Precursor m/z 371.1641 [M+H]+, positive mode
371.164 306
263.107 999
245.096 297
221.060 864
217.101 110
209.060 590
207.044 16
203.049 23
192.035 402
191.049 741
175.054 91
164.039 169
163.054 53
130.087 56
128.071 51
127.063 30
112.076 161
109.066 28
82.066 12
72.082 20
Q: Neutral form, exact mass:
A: 370.1562
Q: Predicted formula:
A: C17H26N2O5S
Q: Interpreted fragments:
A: 263.107 C10H19N2O4S+, 245.096 C10H17N2O3S+, 192.035 C6H10NO4S+
Q: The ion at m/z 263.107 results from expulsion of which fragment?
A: C7H8O
Q: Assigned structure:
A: CCC(CNS(=O)(=O)N1CCC(C(=O)O)CC1)Oc1cccc(C)c1
Q: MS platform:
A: Bruker timsTOF Pro 2
Q: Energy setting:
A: 20 eV
Q: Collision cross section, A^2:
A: 180.6
